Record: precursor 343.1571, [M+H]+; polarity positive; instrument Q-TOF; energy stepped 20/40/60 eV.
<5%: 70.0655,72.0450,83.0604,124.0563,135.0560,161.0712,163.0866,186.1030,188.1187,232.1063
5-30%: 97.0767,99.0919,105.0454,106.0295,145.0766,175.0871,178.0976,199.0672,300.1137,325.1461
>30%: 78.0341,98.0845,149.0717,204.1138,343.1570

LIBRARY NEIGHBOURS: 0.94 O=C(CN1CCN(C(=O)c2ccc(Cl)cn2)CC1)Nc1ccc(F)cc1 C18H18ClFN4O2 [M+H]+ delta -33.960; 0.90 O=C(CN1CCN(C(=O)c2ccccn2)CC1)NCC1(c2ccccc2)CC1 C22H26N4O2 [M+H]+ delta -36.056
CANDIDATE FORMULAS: C18H19FN4O2 (+1.8 ppm), C14H28Cl2N2O3 (+6.2 ppm), C11H16F2N10O (+6.3 ppm), C14H15FN10 (+9.7 ppm); 56 CHNOPSFCl formulas within 10 ppm
FORMULA: C18H19FN4O2
FRAGMENTS: 99.0919 C5H11N2+, 98.0845 C5H10N2+, 78.0341 C5H4N+
SMILES: c1ccc(C(=O)N2CCN(CC(=O)Nc3ccc(F)cc3)CC2)nc1
